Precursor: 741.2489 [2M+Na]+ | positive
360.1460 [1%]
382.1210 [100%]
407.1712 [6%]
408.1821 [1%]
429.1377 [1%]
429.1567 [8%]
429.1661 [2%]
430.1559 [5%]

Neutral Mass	359.1304
Formula	C18H21N3O3S
Precursor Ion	C36H42N6NaO6S2+
Instrument	Bruker timsTOF Pro 2
Collision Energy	20 eV
Ccs	265.9
